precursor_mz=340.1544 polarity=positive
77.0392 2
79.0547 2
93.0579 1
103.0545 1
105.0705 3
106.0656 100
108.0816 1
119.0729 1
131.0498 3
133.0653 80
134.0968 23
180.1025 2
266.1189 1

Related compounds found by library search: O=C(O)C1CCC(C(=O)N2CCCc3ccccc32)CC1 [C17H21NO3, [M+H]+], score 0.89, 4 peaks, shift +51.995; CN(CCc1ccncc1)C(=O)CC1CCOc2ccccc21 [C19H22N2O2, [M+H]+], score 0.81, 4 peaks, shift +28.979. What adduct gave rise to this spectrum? [M+H]+. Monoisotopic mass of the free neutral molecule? 339.1471. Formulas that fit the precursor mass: C20H21NO4 (+0.2 ppm), C8H21F4N7OS (+2.0 ppm), C21H17N5 (-3.8 ppm); 48 CHNOPSFCl formulas within 10 ppm. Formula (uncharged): C20H21NO4. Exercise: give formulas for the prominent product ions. 134.0968 C9H12N+; 133.0653 C9H9O+; 106.0656 C7H8N+. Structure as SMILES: CC(Cc1ccc(NC(=O)Cc2ccc3c(c2)CCO3)cc1)C(=O)O. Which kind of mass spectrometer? Bruker timsTOF Pro 2. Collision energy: 40 eV. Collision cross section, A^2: 190.2.
